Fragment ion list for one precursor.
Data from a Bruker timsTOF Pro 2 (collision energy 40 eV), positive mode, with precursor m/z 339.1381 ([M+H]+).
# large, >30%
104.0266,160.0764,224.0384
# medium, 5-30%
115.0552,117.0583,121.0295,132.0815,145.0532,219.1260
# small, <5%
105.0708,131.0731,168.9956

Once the [M+H]+ adduct is accounted for, M = 339.1381 - 1.0073 = 338.1308 Da.
Mass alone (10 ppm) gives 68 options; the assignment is C16H22N2O4S, error +2.4 ppm, RDBE 7.
Assign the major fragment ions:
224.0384 C10H10NO3S+, loss of C6H13NO
219.1260 C13H17NO2+, loss of C3H6NO2S
160.0764 C10H10NO+, loss of C6H13NO3S
145.0532 C9H7NO+, loss of C7H16NO3S
104.0266 C7H4O+, loss of C9H19N2O3S
Record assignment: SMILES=CC1CN(C(=O)c2ccc(S(=O)(=O)NC3CC3)cc2)CCCO1; formula=C16H22N2O4S
